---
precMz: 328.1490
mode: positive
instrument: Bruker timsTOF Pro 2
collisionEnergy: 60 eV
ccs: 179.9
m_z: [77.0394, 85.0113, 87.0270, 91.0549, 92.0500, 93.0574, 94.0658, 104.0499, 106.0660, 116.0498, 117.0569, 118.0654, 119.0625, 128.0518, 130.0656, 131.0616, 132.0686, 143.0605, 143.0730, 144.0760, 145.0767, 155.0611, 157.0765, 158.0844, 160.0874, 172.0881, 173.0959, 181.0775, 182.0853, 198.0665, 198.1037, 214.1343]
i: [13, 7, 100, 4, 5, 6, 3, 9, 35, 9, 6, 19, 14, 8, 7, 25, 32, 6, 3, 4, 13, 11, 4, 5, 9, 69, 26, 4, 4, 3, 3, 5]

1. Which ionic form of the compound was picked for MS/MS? [M+H]+
2. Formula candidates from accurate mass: C15H19F6N (-1.4 ppm), C16H26NO2PS (-1.4 ppm), C17H26ClNOS (-2.0 ppm), C18H21N3OS (+3.6 ppm), C13H26ClNO6 (-9.6 ppm); 39 CHNOPSFCl formulas within 10 ppm
3. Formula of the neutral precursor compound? C18H21N3OS
4. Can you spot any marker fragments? 77.0394 = phenyl
5. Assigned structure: C1CSC(C(=O)Nc2cc(CC3CC3)nn2-c2ccccc2)C1
